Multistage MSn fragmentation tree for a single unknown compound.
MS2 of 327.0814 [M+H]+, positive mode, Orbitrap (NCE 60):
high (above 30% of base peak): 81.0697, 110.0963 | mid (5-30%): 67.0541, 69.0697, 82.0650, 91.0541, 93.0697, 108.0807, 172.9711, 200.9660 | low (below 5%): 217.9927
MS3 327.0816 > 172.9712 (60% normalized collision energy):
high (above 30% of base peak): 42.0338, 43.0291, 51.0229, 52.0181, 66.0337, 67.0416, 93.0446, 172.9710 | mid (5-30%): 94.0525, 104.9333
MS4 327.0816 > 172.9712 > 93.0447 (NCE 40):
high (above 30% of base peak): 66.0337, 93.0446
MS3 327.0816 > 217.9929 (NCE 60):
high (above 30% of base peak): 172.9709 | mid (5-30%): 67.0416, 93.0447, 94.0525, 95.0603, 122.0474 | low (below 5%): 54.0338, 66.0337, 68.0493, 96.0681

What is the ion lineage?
C13H20BrN4O+ -(C8H14N2O)-> C5H6BrN2+ -(BrH)-> C5H5N2+
C13H20BrN4O+ -(C7H11N)-> C6H9BrN3O+
1. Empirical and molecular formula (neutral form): C13H19BrN4O
2. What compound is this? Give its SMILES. C1CC2(NC(=O)Cc3c(Br)cnn3C)CCCC2N1
